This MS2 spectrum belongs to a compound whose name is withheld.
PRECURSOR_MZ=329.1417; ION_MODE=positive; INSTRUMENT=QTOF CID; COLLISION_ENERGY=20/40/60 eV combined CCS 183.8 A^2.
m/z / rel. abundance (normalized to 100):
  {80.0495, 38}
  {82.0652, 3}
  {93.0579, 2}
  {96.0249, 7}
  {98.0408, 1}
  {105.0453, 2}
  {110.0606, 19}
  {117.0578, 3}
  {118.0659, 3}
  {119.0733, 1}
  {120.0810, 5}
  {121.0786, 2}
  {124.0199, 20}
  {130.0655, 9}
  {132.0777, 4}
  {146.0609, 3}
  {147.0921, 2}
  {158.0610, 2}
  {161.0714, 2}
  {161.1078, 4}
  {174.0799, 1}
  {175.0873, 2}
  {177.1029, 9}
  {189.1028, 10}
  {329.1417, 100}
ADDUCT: [M+H]+
NEUTRAL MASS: 328.1336
PRECURSOR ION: C17H18FN4O2+
FRAGMENTS: 189.1028 C11H13N2O+; 130.0655 C9H8N+; 124.0199 C6H3FNO+; 96.0249 C5H3FN+; 80.0495 C5H6N+
FORMULA: C17H17FN4O2
SMILES: CN1C(=O)CC(CNC(=O)c2ccncc2F)C1c1ccncc1
